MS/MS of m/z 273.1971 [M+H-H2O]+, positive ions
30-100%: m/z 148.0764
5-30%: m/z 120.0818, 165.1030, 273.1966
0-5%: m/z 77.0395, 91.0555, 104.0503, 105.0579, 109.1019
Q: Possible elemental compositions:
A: C14H27FN2O3 (-0.6 ppm), C17H26N2O2 (+3.3 ppm), C12H27ClN6 (+6.3 ppm); 9 CHNOPSFCl formulas within 10 ppm
Q: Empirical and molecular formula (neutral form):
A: C17H26N2O2
Q: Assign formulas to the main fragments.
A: 165.1030 C9H13N2O+, 148.0764 C9H10NO+, 120.0818 C8H10N+, 105.0579 C7H7N+, 91.0555 C7H7+
Q: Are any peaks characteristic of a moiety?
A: 77.0395 = phenyl
Q: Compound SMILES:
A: c1(C(=O)NCC(C)(O)C2CCCC2)ccc(N(C)C)cc1
Q: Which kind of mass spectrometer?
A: Bruker timsTOF Pro 2
Q: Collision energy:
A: 20/40/60 eV combined
Q: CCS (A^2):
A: 170.8
